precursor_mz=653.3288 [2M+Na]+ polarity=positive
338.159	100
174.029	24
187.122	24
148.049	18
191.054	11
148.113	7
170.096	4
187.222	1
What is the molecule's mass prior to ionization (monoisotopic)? 315.1695
Anyone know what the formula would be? C16H21N5O2
Fragment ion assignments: 338.159 C16H21N5NaO2+; 191.054 C6H8N4NaO2+; 148.113 C10H14N+; 148.049 C5H7N3NaO+
Compound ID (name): 1-(4-methyl-3-oxo-3,4-dihydropyrazin-2-yl)-3-{[4-(propylamino)phenyl]methyl}urea
Give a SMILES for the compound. CCCNc1ccc(CNC(=O)Nc2nccn(C)c2=O)cc1
Instrument: Bruker timsTOF Pro 2
Collision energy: 40 eV
CCS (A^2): 255.4
